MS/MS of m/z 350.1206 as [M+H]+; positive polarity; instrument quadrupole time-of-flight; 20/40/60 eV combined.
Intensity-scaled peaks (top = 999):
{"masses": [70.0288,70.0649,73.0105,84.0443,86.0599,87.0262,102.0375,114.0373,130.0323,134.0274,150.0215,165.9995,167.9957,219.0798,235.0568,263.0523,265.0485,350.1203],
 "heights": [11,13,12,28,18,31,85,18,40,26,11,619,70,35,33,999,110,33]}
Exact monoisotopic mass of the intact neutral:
349.1130
Assign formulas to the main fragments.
263.0523 C9H15N2O3S2+; 235.0568 C8H15N2O2S2+; 219.0798 C8H15N2O3S+; 130.0323 C5H8NOS+; 102.0375 C4H8NS+
What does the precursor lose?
C4H9NO (morpholine) to 263.0523
Elemental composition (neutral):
C13H23N3O4S2
Which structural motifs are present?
amide, sulfonamide, thioether, morpholine, pyrrolidine
Structure, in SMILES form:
N1(S(=O)(=O)N2CCCC2C(=O)N2CCSCC2)CCOCC1
Compound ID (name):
4-{[2-(thiomorpholine-4-carbonyl)pyrrolidin-1-yl]sulfonyl}morpholine
